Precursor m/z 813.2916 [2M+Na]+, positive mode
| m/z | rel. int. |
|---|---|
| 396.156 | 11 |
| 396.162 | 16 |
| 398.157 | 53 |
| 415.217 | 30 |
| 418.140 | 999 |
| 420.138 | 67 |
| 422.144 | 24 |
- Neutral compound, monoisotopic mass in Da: 395.1500
- Molecular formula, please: C20H26ClNO5
- Precursor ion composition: C40H52Cl2N2NaO10+
- Instrument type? Bruker timsTOF Pro 2
- Collision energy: 40 eV
- CCS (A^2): 276.7
